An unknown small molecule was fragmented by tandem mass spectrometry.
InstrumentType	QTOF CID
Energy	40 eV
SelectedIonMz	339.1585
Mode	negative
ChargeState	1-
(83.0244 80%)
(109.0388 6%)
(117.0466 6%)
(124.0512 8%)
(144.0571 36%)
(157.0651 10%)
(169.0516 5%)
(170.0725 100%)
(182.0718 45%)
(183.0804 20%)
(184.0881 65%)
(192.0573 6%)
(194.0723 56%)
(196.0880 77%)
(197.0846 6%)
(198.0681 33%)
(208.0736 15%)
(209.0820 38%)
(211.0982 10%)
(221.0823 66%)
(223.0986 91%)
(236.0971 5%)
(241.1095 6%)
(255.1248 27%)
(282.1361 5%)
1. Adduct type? [M-H]-
2. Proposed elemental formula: C17H20N6O2
3. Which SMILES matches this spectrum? COC1CC(c2nc(-c3cccnc3)c[nH]2)N(Cc2nonc2C)C1
